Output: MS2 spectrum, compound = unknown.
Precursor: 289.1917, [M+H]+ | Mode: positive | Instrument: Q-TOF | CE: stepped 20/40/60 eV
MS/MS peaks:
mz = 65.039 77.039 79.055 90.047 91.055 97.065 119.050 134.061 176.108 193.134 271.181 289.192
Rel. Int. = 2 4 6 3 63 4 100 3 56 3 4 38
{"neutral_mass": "288.1838", "precursor_ion": "C17H25N2O2+", "fragments": "176.108 C11H14NO+; 119.050 C8H7O+; 91.055 C7H7+", "diagnostic_ions": "91.055 = benzyl/tropylium; 77.039 = phenyl", "formula": "C17H24N2O2", "rdbe": "7", "groups": "amide, secondary amine, benzene ring", "smiles": "CCCNC(=O)c1cccc(CNC2CC3CCC2O3)c1"}
